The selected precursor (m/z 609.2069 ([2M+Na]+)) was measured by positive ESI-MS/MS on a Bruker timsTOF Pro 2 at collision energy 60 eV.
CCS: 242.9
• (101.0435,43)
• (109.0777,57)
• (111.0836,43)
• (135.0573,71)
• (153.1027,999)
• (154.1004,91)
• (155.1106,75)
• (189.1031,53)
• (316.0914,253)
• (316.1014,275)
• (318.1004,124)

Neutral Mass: 293.1086
Formula: C15H19NO3S
Groups: amide, benzene ring
Smiles: CC1(C)COc2ccc(C(=O)N3CCS(=O)CC3)cc21
Name: 4-(3,3-dimethyl-2,3-dihydro-1-benzofuran-5-carbonyl)-1lambda4-thiomorpholin-1-one
